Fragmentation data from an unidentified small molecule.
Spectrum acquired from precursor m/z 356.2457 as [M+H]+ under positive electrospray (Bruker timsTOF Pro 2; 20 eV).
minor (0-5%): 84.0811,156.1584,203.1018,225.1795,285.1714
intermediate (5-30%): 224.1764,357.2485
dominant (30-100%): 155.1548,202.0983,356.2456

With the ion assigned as [M+H]+, the free molecule has mass 356.2457 - 1.0073 = 355.2384.
17 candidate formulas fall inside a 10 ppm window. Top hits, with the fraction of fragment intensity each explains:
C17H30FN5O2 +0.2 ppm, 50%
C18H34N3O2P -1.2 ppm, 50%
C19H34ClN3O -1.7 ppm, 50%
C12H31ClFN9 +2.6 ppm, 67%
C20H29N5O +3.4 ppm, 82%
Formula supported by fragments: C20H29N5O, +3.4 ppm, RDBE 9.
Interpreting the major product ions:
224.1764 C12H22N3O+, loss of C8H8N2
202.0983 C11H12N3O+, loss of C9H18N2
155.1548 C9H19N2+, loss of C11H11N3O
Portions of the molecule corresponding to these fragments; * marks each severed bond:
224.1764 *CCNC(=O)N1CCCC1CN1CCCC1
202.0983 *C(=O)NCCn1c(C)nc2ccccc21
155.1548 *N1CCCC1CN1CCCC1
Matched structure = N-[2-(2-methyl-1H-1,3-benzodiazol-1-yl)ethyl]-2-[(pyrrolidin-1-yl)methyl]pyrrolidine-1-carboxamide, C20H29N5O, Cc1nc2ccccc2n1CCNC(=O)N1CCCC1CN1CCCC1
